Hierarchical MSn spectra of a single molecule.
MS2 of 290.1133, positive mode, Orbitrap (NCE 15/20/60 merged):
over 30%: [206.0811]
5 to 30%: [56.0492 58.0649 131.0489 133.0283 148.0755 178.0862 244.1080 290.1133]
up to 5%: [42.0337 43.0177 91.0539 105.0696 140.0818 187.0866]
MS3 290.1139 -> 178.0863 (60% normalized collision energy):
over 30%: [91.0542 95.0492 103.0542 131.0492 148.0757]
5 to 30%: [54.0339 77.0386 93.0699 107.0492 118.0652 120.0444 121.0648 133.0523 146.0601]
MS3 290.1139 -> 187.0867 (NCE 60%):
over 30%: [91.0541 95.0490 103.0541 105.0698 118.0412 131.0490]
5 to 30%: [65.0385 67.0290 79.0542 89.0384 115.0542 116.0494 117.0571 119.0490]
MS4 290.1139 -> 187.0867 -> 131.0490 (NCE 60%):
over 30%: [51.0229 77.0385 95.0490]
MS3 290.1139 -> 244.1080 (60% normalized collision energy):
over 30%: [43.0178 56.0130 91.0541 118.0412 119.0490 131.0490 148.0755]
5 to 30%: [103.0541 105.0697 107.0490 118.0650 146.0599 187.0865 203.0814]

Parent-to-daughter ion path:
C14H16N3O4+ -(C4H4N2O2)-> C10H12NO2+
C14H16N3O4+ -(CH2O2)-> C13H14N3O2+
- Selected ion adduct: [M+H]+
- what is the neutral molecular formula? C14H15N3O4
- Identify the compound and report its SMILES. Cc1nc(CN2CCOc3ccccc3C2C(=O)O)no1
